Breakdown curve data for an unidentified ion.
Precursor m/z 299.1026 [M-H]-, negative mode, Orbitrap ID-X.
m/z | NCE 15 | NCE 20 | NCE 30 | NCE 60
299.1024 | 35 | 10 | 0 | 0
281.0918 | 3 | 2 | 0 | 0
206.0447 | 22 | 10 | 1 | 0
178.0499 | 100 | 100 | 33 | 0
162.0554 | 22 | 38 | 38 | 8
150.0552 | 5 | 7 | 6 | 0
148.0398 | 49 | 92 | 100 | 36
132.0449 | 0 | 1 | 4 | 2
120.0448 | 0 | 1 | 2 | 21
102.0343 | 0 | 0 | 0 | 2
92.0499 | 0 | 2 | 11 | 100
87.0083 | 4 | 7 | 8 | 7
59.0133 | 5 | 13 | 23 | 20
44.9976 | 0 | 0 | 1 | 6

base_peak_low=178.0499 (C9H8NO3-); base_peak_high=92.0499 (C6H6N-)
{"formula": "C16H16N2O4", "class": "Benzenoids / Benzene and substituted derivatives", "smiles": "O=C(Nc1ccccc1)C(O)C(O)C(=O)Nc1ccccc1"}
